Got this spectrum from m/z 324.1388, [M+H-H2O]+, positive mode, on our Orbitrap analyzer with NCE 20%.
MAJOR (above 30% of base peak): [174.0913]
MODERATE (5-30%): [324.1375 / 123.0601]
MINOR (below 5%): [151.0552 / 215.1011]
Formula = C20H20FNO3
Smiles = CC(O)(CNC(=O)CCc1ccccc1F)c1cc2ccccc2o1
Name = N-[2-(1-benzofuran-2-yl)-2-hydroxypropyl]-3-(2-fluorophenyl)propanamide
